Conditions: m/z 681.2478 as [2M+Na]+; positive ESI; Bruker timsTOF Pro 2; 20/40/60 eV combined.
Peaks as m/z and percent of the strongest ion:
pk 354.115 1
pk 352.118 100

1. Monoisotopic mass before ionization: 329.1288
2. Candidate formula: C16H16FN5O2
3. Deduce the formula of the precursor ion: C32H32F2N10NaO4+
